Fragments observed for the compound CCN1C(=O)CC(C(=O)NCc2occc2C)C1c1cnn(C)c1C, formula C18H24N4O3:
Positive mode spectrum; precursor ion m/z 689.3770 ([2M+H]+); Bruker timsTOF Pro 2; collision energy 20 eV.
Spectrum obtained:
345.193	999	C18H25N4O3+
234.126	163	C12H16N3O2+
249.125	126	C13H17N2O3+
300.134	83	C16H18N3O3+
208.144	30	C11H18N3O+
Ion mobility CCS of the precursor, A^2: 273.8
